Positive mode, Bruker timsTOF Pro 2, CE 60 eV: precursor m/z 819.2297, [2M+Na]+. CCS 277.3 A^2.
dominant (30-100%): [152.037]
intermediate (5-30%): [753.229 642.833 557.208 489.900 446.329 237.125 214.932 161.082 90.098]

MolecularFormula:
C15H22N6O3S2
Best-matching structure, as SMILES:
Cc1nc(NC(=O)NCC(O)CNC(=O)Nc2nc(C)c(C)s2)sc1C
